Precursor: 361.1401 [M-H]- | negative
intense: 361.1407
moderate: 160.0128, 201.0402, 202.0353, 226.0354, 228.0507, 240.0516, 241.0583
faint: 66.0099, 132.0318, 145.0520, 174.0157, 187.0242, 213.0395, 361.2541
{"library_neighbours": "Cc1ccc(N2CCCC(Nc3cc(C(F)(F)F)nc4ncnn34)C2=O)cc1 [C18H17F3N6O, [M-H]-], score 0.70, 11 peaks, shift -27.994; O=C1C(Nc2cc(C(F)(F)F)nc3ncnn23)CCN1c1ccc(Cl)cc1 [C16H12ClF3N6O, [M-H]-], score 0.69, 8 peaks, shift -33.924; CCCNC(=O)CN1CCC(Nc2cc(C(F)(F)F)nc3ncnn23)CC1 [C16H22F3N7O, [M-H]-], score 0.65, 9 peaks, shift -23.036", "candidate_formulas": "C16H24F2N2O3S (-0.5 ppm), C19H20F6 (+1.3 ppm), C12H23N6O5P (+1.7 ppm), C17H17F3N6 (+1.9 ppm), C19H26N2OS2 (-3.5 ppm); 92 CHNOPSFCl formulas within 10 ppm", "formula": "C17H17F3N6", "groups": "tertiary amine, benzene ring, pyrrolidine, pyrimidine, trifluoromethyl", "smiles": "C1CN(C)C(c2ccccc2)C1Nc1cc(C(F)(F)F)nc2ncnn12", "instrument": "Bruker timsTOF Pro 2", "collision_energy": "stepped 20/40/60 eV", "ccs": "184.1"}
